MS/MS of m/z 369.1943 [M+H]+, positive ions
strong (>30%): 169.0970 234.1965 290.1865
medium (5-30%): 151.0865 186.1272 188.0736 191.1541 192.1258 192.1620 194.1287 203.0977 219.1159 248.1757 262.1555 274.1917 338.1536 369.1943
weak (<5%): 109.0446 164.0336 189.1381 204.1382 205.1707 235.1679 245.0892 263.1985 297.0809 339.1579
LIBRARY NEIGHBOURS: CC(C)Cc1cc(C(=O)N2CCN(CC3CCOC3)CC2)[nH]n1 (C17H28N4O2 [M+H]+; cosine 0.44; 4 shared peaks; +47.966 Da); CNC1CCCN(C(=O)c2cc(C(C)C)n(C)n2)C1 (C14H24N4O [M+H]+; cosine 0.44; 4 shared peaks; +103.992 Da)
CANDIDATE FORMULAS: C18H21FN8 (-0.8 ppm), C12H29ClN8OS (-0.9 ppm), C18H29N2O4P (+1.4 ppm), C17H28N4O3S (-3.2 ppm), C13H30ClN6O2P (+3.8 ppm); 26 CHNOPSFCl formulas within 5 ppm
FORMULA: C17H28N4O3S
PRECURSOR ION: C17H29N4O3S+
FRAGMENTS: 290.1865 C16H24N3O2+; 248.1757 C14H22N3O+; 234.1965 C14H24N3+; 192.1258 C11H16N2O+; 151.0865 C8H11N2O+
GROUPS: amide, morpholine, imidazole
SMILES: CN=S1(=O)CCC2(CC1)CN(C(=O)c1nc[nH]c1C(C)(C)C)CCO2
INSTRUMENT: Orbitrap ID-X
COLLISION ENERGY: NCE 30%
